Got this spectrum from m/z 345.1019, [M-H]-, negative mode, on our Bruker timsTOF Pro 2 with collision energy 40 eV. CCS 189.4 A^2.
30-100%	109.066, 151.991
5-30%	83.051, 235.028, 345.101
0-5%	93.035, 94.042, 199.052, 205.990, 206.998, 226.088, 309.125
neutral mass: 346.1084
precursor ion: C18H18ClN2O3-
fragments: 235.028 C11H8ClN2O2-; 226.088 C14H12NO2-; 205.990 C9H3ClN2O2-; 151.991 C7H3ClNO-; 109.066 C7H9O-
formula: C18H19ClN2O3
rdbe: 10
groups: amide, benzene ring, furan, aryl chloride
smiles: N(C(=O)c1cc(NC(=O)c2occc2C(C)C)ccc1Cl)C1CC1
name: N-[4-chloro-3-(cyclopropylcarbamoyl)phenyl]-3-(propan-2-yl)furan-2-carboxamide
